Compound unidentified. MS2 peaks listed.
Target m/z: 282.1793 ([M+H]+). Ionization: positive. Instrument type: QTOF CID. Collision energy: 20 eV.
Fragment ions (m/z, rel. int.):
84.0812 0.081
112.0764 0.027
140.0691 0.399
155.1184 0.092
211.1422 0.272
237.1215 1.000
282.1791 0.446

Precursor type [M+H]+; M(neutral) = 282.1793 - 1.0073 = 281.1720 Da.
formula_candidates=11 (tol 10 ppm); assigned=C12H22F3N3O; error=+1.9 ppm; rdbe=2
Fragment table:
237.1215 C10H16F3N2O+, loss of dimethylamine or ethylamine (C2H7N)
211.1422 C9H18F3N2+, loss of C3H5NO
155.1184 C8H15N2O+, loss of C4H8F3N
140.0691 C5H9F3N+, loss of C7H14N2O
84.0812 C5H10N+, loss of C7H13F3N2O
Final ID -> CCNC(=O)N1CCC(CN(CC)CC(F)(F)F)C1 | C12H22F3N3O
